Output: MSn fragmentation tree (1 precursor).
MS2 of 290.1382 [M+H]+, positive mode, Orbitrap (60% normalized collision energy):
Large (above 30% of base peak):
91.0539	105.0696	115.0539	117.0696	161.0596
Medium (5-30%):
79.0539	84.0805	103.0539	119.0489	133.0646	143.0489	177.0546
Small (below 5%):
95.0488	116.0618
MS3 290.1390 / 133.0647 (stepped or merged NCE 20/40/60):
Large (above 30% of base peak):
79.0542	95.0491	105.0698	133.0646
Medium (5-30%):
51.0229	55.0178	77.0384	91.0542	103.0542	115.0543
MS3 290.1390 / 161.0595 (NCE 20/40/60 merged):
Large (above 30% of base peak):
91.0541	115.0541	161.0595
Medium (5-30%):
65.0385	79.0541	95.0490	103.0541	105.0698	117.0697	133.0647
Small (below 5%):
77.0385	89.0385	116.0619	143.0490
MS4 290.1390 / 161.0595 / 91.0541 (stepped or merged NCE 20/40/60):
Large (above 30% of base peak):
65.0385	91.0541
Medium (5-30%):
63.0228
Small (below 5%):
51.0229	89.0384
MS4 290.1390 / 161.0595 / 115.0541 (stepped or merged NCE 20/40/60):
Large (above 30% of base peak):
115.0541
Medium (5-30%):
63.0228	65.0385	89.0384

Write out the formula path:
C16H20NO4+, minus C7H11NO3 gives C9H9O+
C16H20NO4+, minus C6H11NO2 gives C10H9O2+, minus C3H2O2 gives C7H7+
C16H20NO4+, minus C6H11NO2 gives C10H9O2+, minus CH2O2 gives C9H7+
1. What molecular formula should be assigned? C16H19NO4
2. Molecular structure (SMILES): O=C(c1cccc2c1COCC2)N1CCCCC1C(=O)O
